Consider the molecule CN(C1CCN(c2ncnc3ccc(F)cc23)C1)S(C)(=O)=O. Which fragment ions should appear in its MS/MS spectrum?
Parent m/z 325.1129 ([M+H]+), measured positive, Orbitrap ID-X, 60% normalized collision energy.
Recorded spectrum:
42.0335 ... 46 <C2H4N+>; 70.0646 ... 645 <C4H8N+>; 84.0802 ... 52 <C5H10N+>; 148.0426 ... 90 <C5H10NO2S+>; 149.0506 ... 24 <C8H6FN2+>; 162.0583 ... 26 <C6H12NO2S+>; 175.0664 ... 41 <C10H8FN2+>; 176.0614 ... 1000 <C9H7FN3+>; 177.0693 ... 384 <C6H13N2O2S+>; 187.0663 ... 57 <C11H8FN2+>; 188.0614 ... 157 <C10H7FN3+>; 189.0691 ... 27; 190.0771 ... 437 <C10H9FN3+>; 191.0849 ... 73; 202.0773 ... 48 <C11H9FN3+>; 203.0982 ... 31; 216.0930 ... 26 <C12H11FN3+>; 218.0960 ... 24; 231.1039 ... 63 <C12H12FN4+>; 245.1196 ... 201 <C13H14FN4+>
